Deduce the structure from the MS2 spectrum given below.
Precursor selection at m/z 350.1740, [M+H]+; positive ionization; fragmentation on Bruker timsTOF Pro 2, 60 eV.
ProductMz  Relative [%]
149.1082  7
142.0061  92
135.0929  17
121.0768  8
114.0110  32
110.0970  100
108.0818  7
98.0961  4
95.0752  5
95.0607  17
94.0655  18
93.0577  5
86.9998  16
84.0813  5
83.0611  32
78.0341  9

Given [M+H]+, one obtains M = 350.1740 - 1.0073 = 349.1667 Da.
Accurate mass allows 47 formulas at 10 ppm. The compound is C17H24ClN5O (-0.6 ppm, 8 rings plus double bonds).
Main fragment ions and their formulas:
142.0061 C6H5ClNO+, loss of C11H20N4
114.0110 C5H5ClN+, loss of C12H20N4O
110.0970 C7H12N+, loss of C10H13ClN4O
95.0607 C5H7N2+, loss of C12H18ClN3O
94.0655 C6H8N+, loss of C11H17ClN4O
83.0611 C4H7N2+, loss of C13H18ClN3O
78.0341 C5H4N+, loss of C12H21ClN4O
Structure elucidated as CN1CCCC(CNC(=O)c2cc(Cl)cn2C)C1c1cncn1C; its formula is C17H24ClN5O.
